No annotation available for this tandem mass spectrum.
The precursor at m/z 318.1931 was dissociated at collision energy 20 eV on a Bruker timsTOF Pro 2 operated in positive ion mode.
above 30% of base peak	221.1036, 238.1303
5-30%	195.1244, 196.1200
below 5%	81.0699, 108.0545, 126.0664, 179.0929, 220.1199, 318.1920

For [M+H]+ the neutral molecule weighs 318.1931 - 1.0073 = 317.1858.
formula_candidates=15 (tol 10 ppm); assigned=C16H23N5O2; error=+2.0 ppm; rdbe=8
Fragment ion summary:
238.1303 C10H16N5O2+, loss of C6H8
221.1036 C10H13N4O2+, loss of C6H11N
196.1200 C8H14N5O+, loss of C8H10O
195.1244 C9H15N4O+, loss of C7H9NO
179.0929 C8H11N4O+, loss of C8H13NO
81.0699 C6H9+, loss of C10H15N5O2
Parts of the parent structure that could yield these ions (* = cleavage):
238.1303 *NC(=O)N1CCC(n2ccc(NC(C)=O)n2)C1
221.1036 *C(=O)N1CCC(n2ccc(NC(C)=O)n2)C1
196.1200 *NC(=O)N1CCC(n2ccc(N*)n2)C1
195.1244 *N1CCC(n2ccc(NC(C)=O)n2)C1
Matched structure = N-(cyclohex-2-en-1-yl)-3-(3-acetamido-1H-pyrazol-1-yl)pyrrolidine-1-carboxamide, C16H23N5O2, C(=O)(NC1C=CCCC1)N1CCC(n2ccc(NC(C)=O)n2)C1
